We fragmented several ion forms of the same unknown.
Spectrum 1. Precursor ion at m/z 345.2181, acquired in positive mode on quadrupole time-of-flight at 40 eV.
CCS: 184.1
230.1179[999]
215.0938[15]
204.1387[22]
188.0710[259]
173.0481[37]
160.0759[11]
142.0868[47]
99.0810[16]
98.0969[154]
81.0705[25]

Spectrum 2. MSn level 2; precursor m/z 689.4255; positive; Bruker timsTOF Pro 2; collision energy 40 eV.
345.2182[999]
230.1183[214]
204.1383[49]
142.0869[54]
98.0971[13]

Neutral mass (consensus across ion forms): 344.2108 from 345.2181 as [M+H]+, 344.2091 from 689.4255 as [2M+H]+
MolecularFormula:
C20H28N2O3
Annotated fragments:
from the [2M+H]+ precursor, 345.2182 C20H29N2O3+, 230.1183 C14H16NO2+, 204.1383 C13H18NO+, 142.0869 C7H12NO2+
Structure, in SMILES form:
CCCn1c(C)c(C(=O)N2CCC(C)C(O)C2)c2cc(OC)ccc21
